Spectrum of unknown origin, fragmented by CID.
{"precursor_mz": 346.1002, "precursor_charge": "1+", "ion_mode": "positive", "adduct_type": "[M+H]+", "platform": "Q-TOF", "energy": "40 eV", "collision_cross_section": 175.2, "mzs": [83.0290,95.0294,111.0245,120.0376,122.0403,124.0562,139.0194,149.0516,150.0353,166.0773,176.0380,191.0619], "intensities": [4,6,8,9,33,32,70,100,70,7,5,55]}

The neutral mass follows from [M+H]+ as 346.1002 - 1.0073 = 345.0929 Da.
85 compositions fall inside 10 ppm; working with C17H13F2N3O3 (+1.2 ppm; RDBE 12).
Fragment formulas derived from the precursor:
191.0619 C10H8FN2O+, loss of C7H6FNO2
176.0380 C9H5FN2O+, loss of C8H9FNO2
166.0773 C8H9FN3+, loss of C9H5FO3
150.0353 C8H5FNO+, loss of C9H9FN2O2
139.0194 C7H4FO2+, loss of C10H10FN3O
124.0562 C7H7FN+, loss of C10H7FN2O3
122.0403 C7H5FN+, loss of C10H9FN2O3
111.0245 C6H4FO+, loss of C11H10FN3O2
95.0294 C6H4F+, loss of C11H10FN3O3
Which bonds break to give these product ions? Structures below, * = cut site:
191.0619 *C(c1noc(C)n1)c1ccccc1F
176.0380 *c1nc(C(*)c2ccccc2F)no1
150.0353 *C(=O)NC(*)c1ccccc1F
139.0194 *C(=O)c1cc(F)ccc1O
Result: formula C17H13F2N3O3, SMILES Cc1nc(C(NC(=O)c2cc(F)ccc2O)c2ccccc2F)no1
